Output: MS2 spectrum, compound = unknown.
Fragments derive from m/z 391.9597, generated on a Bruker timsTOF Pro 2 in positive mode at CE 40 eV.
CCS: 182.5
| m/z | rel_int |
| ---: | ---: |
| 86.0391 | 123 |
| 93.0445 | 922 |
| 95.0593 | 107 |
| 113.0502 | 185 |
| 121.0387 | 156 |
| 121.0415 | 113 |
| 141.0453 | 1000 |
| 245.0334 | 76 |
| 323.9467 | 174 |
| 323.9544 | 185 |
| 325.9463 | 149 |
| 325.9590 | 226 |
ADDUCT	[M+H]+
NEUTRAL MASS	390.9535
PRECURSOR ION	C13H10BrClF2N3O2+
FRAGMENTS	121.0387 C6H5N2O+; 95.0593 C5H7N2+; 93.0445 C5H5N2+
FORMULA	C13H9BrClF2N3O2
RDBE	9
GROUPS	amide; benzene ring; aryl chloride; aryl bromide
SMILES	Cc1cnc(C(=O)Nc2cc(Cl)cc(Br)c2OC(F)F)cn1
